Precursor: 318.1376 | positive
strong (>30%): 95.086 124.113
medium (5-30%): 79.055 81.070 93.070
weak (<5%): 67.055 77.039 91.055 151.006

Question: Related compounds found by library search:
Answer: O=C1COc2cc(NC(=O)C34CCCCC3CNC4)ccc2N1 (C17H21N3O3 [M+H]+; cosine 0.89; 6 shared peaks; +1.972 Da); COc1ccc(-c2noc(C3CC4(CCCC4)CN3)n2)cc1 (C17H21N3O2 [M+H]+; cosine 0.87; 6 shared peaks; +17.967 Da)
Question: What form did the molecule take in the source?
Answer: [M+H]+
Question: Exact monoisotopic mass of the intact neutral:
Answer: 317.1295
Question: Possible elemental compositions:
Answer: C17H20ClN3O (+2.6 ppm), C16H25Cl2NO (-3.1 ppm), C16H20N3O2P (+3.2 ppm), C15H16FN5O2 (+4.8 ppm), C13H26Cl2FNO2 (-6.7 ppm); 41 CHNOPSFCl formulas within 10 ppm
Question: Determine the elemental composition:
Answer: C17H20ClN3O
Question: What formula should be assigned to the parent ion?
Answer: C17H21ClN3O+
Question: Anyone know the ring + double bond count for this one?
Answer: 9
Question: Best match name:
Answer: N-(3-chloro-4-cyanophenyl)-3-{octahydrocyclopenta[c]pyrrol-2-yl}propanamide
Question: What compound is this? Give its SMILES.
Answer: N#Cc1ccc(NC(=O)CCN2CC3CCCC3C2)cc1Cl
Question: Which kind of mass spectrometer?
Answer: Bruker timsTOF Pro 2
Question: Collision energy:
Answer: 60 eV
Question: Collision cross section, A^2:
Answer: 185.8
